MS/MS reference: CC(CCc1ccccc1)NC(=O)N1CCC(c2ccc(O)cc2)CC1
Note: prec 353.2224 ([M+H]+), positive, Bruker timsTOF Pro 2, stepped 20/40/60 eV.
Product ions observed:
peak_mz	82.065	84.081	91.055	105.070	107.050	119.049	121.065	132.057	133.065	146.073	147.081	159.081	161.096	176.071	176.108	178.123	204.103	221.129	353.224
relative abundance	0.02	0.32	0.27	0.05	0.39	0.04	0.02	0.03	0.09	0.05	0.05	0.03	0.17	0.16	0.03	0.79	0.32	0.03	1.00
